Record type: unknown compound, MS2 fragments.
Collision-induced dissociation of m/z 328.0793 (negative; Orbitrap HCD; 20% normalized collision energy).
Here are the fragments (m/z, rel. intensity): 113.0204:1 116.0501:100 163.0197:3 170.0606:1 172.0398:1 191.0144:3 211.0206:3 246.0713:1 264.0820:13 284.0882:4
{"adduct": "[M-H]-", "neutral_mass": "329.0863", "precursor_ion": "C18H12F2NO3-", "formula": "C18H13F2NO3", "rdbe": "12", "smiles": "O=C(CC(C(=O)O)c1c[nH]c2ccccc12)c1ccc(F)cc1F", "name": "Mitochonic acid 5"}
